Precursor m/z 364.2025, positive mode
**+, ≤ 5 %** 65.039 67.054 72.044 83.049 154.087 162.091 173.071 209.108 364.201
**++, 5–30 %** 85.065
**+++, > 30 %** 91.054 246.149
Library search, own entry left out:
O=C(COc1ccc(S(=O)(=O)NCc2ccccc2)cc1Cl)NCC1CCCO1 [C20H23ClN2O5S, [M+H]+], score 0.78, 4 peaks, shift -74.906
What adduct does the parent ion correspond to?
[M+H]+
Which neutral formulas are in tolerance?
C15H25N9S (-0.4 ppm), C22H25N3O2 (+1.5 ppm), C11H28ClF2N7O2 (-2.4 ppm), C14H29F4N3OS (-4.2 ppm), C27H25N (-9.6 ppm); 43 CHNOPSFCl formulas within 10 ppm
What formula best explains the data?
C22H25N3O2
Annotate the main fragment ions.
246.149 C15H20NO2+; 91.054 C7H7+; 85.065 C5H9O+
Groups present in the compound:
amide; benzene ring; imidazole
In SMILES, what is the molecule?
O=C(CCn1cnc2ccccc21)N(Cc1ccccc1)CC1CCCO1
Which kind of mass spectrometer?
Bruker timsTOF Pro 2
Collision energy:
40 eV
CCS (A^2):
184.0
